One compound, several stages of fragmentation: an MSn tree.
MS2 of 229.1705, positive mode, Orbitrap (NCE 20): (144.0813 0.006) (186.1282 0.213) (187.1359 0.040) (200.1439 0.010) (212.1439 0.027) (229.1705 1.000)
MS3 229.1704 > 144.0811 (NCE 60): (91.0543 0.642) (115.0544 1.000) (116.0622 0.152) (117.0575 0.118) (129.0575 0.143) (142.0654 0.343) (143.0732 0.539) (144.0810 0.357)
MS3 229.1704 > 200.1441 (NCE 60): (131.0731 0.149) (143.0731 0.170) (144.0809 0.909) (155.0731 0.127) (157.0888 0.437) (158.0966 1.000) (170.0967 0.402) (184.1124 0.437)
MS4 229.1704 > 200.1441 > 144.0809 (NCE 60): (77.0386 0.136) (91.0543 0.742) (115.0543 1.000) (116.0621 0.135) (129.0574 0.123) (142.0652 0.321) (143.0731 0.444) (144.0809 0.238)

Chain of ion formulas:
C15H21N2+ -(C5H11N)-> C10H10N+
C15H21N2+ -(CH3N)-> C14H18N+ -(C4H8)-> C10H10N+
1. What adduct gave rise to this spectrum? [M+H]+
2. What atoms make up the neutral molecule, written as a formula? C15H20N2
3. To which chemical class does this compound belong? Organoheterocyclic compounds > Benzodiazepines > 1,4-benzodiazepines
4. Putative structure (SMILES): c12c3cccc1C1CCCC1CN2CCNC3
5. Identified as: Vabicaserin
